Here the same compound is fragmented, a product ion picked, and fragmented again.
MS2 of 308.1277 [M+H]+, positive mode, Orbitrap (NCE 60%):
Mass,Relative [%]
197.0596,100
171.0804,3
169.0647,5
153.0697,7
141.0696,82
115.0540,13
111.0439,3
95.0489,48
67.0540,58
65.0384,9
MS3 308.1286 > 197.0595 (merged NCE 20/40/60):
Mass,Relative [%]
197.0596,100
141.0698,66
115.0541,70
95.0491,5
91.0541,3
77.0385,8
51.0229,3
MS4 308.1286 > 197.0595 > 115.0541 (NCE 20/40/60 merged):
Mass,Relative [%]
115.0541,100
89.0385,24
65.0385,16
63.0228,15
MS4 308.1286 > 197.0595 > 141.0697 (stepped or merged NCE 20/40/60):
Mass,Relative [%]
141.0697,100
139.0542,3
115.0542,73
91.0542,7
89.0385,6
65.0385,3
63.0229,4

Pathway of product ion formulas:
C19H18NO3+ -(C6H9NO)-> C13H9O2+ -(C2O2)-> C11H9+
FORMULA	C19H17NO3
SMILES	C(=O)(NCCc1ccoc1)c1ccc(Oc2ccccc2)cc1
